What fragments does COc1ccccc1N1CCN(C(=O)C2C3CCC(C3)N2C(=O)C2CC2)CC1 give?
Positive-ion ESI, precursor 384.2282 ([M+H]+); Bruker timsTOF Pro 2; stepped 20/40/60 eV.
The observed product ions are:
# M/Z RelativeIntensity label
96.081 89 C6H10N+
164.108 100 C10H14NO+
192.103 28 C11H14NO2+
193.134 2 C11H17N2O+
384.229 85 C22H30N3O3+
